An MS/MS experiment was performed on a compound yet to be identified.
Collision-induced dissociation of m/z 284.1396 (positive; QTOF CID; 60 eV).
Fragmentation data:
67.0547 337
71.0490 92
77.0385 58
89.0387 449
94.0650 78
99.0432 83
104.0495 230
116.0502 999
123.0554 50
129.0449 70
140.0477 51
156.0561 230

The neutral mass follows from [M+H]+ as 284.1396 - 1.0073 = 283.1323 Da.
There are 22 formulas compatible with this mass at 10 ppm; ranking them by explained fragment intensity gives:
C16H17N3O2 +0.9 ppm, 100%
C9H17N9S -1.6 ppm, 90%
C9H14FN9O +6.3 ppm, 90%
C13H18FN3O3 -3.2 ppm, 89%
C14H16F3N3 +9.5 ppm, 88%
Consensus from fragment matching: C16H17N3O2 (+0.9 ppm error, RDBE 10).
Product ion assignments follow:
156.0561 C9H6N3+, loss of C7H12O2
123.0554 C6H7N2O+, loss of C10H11NO
116.0502 C8H6N+, loss of C8H12N2O2
77.0385 C6H5+, loss of C10H13N3O2; phenyl
71.0490 C4H7O+, loss of C12H11N3O
67.0547 C5H7+, loss of C11H11N3O2
For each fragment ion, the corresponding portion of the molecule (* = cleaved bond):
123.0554 *c1noc(C2CC(*)C2)n1
116.0502 *c1ccc2[nH]ccc2c1
Correct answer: n1oc(C2CC(OCC)C2)nc1-c1ccc2[nH]ccc2c1 with formula C16H17N3O2
